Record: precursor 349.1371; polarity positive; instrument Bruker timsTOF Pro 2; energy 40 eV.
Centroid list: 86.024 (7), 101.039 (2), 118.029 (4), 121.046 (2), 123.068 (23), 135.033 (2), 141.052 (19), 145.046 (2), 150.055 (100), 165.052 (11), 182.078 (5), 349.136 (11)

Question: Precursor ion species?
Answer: [M+H]+
Question: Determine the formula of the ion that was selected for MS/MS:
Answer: C18H19F2N2O3+
Question: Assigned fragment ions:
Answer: 182.078 C10H10F2N+; 165.052 C10H7F2+; 150.055 C8H8NO2+; 141.052 C8H7F2+; 86.024 C3H4NO2+
Question: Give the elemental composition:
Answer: C18H18F2N2O3
Question: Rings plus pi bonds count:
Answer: 10
Question: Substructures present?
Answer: amide, alcohol, methoxy, benzene ring, pyridine, pyrrolidine, aryl fluoride
Question: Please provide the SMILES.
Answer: c1cc(F)cc(C2CC(O)CN2C(=O)Cc2ccc(OC)cn2)c1F
Question: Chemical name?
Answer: 1-[2-(2,5-difluorophenyl)-4-hydroxypyrrolidin-1-yl]-2-(5-methoxypyridin-2-yl)ethan-1-one
